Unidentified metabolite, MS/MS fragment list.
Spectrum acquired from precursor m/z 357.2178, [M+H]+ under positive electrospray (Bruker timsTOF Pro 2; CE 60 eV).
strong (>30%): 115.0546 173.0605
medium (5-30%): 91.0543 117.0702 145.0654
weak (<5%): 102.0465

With [M+H]+ as the ion type, we get M = 357.2178 - 1.0073 = 356.2105.
Within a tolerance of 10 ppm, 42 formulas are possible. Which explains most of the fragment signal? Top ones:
C14H28N8OS -0.4 ppm, 100%
C21H28N2O3 +1.5 ppm, 100%
C16H29ClN6O +3.9 ppm, 76%
C15H29N6O2P +4.4 ppm, 50%
C17H24N8O +9.0 ppm, 50%
Fragment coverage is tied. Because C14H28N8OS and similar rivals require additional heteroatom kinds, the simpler C21H28N2O3 is chosen (+1.5 ppm; RDBE 9).
Taking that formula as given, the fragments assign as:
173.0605 C11H9O2+, loss of C10H20N2O
145.0654 C10H9O+, loss of C11H20N2O2
117.0702 C9H9+, loss of C12H20N2O3
115.0546 C9H7+, loss of C12H22N2O3
91.0543 C7H7+, loss of C14H22N2O3
Correct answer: Cc1cc2occ(C(=O)N3CCN(C4CCOCC4)CC3C)c2cc1C with formula C21H28N2O3
